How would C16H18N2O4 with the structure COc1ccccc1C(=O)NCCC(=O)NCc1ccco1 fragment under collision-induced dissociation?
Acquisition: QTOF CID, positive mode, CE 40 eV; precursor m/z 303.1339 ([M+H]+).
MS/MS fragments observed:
77.0388/11%;81.0336/6%;92.0258/2%;135.0448/100%
